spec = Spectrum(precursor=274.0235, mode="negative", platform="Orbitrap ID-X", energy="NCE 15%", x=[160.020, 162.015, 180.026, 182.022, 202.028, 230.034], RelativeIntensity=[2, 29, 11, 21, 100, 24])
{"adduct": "[M-H]-", "formula": "C10H5F4N3O2", "fragments": "230.034 C9H4F4N3-", "rdbe": "8", "groups": "carboxylic acid, benzene ring, trifluoromethyl, aryl fluoride", "smiles": "FC(F)(F)c1c(C(=O)O)nnn1-c1ccc(F)cc1", "name": "1-(4-fluorophenyl)-5-(trifluoromethyl)-1H-1,2,3-triazole-4-carboxylic acid"}
